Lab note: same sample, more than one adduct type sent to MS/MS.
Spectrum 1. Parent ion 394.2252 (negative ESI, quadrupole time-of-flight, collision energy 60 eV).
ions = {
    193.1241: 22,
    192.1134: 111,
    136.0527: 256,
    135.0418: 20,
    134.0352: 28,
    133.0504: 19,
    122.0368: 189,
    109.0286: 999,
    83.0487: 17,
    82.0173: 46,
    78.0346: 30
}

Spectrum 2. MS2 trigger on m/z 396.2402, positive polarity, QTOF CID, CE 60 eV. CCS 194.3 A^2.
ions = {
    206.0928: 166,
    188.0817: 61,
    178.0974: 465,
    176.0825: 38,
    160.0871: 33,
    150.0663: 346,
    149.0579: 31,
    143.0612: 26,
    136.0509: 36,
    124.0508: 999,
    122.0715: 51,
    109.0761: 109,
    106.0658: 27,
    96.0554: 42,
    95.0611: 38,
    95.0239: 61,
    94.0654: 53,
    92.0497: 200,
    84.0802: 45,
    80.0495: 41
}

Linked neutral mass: 395.2325 from 394.2252 as [M-H]-, 395.2329 from 396.2402 as [M+H]+
Q: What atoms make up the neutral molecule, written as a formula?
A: C22H29N5O2
Q: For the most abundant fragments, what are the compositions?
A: from the [M-H]- precursor, 192.1134 C10H14N3O-; 136.0527 C6H6N3O-; 122.0368 C5H4N3O-
Q: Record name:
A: 1-[6-(cyclopentylmethoxy)pyrazin-2-yl]-N-[(pyridin-3-yl)methyl]piperidine-4-carboxamide
Q: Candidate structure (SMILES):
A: O=C(NCc1cccnc1)C1CCN(c2cncc(OCC3CCCC3)n2)CC1
